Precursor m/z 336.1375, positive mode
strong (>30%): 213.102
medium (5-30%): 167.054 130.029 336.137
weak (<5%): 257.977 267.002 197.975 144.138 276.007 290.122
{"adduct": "[M+H]+", "candidate_formulas": "C16H21N3O3S (-0.4 ppm), C10H20F3N3O6 (-0.6 ppm), C12H24ClF2NO5 (-2.6 ppm), C11H24F3N3OS2 (-3.2 ppm), C16H24ClF2NS (+4.8 ppm); 31 CHNOPSFCl formulas within 5 ppm", "formula": "C16H21N3O3S", "smiles": "CCS(=O)(=O)N(C)C1CCN(C(=O)c2cccc(C#N)c2)CC1", "instrument": "Orbitrap ID-X", "collision_energy": "15% (normalized)"}
